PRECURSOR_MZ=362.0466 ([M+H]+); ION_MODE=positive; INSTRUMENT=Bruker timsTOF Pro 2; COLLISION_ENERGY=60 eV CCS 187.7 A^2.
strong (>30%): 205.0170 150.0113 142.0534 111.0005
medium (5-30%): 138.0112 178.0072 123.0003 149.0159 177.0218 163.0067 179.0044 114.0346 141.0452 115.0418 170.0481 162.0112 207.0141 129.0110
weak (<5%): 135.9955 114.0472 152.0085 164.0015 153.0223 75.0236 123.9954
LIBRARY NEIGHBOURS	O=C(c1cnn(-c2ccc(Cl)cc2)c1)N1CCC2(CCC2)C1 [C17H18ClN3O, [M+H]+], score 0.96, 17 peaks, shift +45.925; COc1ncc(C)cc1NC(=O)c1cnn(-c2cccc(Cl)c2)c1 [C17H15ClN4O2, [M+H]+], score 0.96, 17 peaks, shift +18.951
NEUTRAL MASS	361.0385
FORMULA	C17H13Cl2N3O2
FRAGMENTS	205.0170 C10H6ClN2O+, 177.0218 C9H6ClN2+, 162.0112 C9H5ClN+, 142.0534 C9H6N2+, 141.0452 C9H5N2+, 138.0112 C7H5ClN+, 123.0003 C7H4Cl+, 111.0005 C6H4Cl+
SMILES	COc1ccc(Cl)c(NC(=O)c2cnn(-c3cccc(Cl)c3)c2)c1
